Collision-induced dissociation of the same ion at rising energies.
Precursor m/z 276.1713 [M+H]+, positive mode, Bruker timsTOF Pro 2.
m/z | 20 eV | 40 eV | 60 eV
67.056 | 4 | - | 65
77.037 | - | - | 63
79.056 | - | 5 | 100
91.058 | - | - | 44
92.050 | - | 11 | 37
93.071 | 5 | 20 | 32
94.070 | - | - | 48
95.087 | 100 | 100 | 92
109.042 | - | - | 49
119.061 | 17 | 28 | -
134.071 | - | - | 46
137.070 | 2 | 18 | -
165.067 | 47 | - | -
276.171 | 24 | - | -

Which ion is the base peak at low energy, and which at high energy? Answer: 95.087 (C7H11+) and 79.056 (C6H7+), respectively.
What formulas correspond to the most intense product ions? 165.067 C8H9N2O2+, 137.070 C7H9N2O+, 134.071 C7H8N3+, 119.061 C7H7N2+, 95.087 C7H11+, 93.071 C7H9+, 92.050 C6H6N+, 79.056 C6H7+
Neutral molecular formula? C15H21N3O2
Translate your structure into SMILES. O=C(NC(C1CC1)C1CC1)c1c[nH]nc1C1CCOC1
Compound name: N-(dicyclopropylmethyl)-3-(oxolan-3-yl)-1H-pyrazole-4-carboxamide
